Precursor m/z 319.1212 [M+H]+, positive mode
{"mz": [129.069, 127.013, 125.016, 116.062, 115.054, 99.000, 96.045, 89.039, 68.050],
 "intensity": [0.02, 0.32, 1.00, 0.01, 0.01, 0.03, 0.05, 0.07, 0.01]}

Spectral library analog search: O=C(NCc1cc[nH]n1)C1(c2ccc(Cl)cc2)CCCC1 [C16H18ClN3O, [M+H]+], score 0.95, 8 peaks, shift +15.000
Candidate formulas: C17H19ClN2O2 (+1.3 ppm), C11H21ClF2N2O4 (-5.9 ppm), C10H18N6O4S (+9.1 ppm); 60 CHNOPSFCl formulas within 10 ppm
Composition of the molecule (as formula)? C17H19ClN2O2
Major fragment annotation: 125.016 C7H6Cl+; 96.045 C5H6NO+; 89.039 C7H5+
What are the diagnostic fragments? 125.016 = chlorobenzyl
Give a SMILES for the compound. Cc1cc(CNC(=O)C2(c3ccc(Cl)cc3)CCCC2)on1
Instrument: Bruker timsTOF Pro 2
Collision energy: 60 eV
CCS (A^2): 177.2
